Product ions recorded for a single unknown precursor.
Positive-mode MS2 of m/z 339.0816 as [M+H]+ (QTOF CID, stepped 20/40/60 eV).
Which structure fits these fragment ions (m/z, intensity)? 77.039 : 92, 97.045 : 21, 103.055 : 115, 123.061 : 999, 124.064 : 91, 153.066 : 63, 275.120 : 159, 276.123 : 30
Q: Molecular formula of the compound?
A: C15H15FN2O4S
Q: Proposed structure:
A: COC(=O)c1ccnc(NS(=O)(=O)Cc2ccc(C)c(F)c2)c1
